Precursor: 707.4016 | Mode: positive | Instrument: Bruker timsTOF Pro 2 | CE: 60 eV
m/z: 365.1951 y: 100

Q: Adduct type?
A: [2M+Na]+
Q: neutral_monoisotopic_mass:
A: 342.2056
Q: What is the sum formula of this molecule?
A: C19H26N4O2
